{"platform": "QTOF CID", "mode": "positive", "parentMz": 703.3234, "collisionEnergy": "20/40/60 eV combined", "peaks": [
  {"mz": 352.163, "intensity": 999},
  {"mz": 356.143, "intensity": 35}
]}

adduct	[2M+H]+
formula	C20H21N3O3
rdbe	12
